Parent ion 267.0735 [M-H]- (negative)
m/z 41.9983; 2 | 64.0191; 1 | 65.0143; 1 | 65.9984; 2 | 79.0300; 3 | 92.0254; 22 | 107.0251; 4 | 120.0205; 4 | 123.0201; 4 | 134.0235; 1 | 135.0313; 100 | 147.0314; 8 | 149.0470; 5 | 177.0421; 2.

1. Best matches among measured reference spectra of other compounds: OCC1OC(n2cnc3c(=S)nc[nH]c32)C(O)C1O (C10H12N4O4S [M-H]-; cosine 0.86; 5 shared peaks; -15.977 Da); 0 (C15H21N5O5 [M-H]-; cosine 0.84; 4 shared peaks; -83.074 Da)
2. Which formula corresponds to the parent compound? C10H12N4O5
3. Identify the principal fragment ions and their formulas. 149.0470 C6H5N4O-, 147.0314 C6H3N4O-, 135.0313 C5H3N4O-, 120.0205 C5H2N3O-
4. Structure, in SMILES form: OCC1OC(n2ncc3c(O)ncnc32)C(O)C1O
5. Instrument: Orbitrap ID-X
6. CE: NCE 60%
